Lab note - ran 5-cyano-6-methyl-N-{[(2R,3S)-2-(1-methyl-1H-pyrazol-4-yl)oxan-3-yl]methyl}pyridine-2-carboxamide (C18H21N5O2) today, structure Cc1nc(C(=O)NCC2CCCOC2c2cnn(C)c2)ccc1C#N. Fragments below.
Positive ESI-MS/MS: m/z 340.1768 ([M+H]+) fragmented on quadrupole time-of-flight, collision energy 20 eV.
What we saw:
179.1185 100
135.0922 29
167.1187 16
174.0669 12
161.1082 12
97.0653 3
95.0611 3
322.1663 2
